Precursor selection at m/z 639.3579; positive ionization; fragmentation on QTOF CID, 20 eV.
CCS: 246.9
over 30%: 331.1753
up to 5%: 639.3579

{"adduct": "[2M+Na]+", "formula": "C15H24N4O3"}
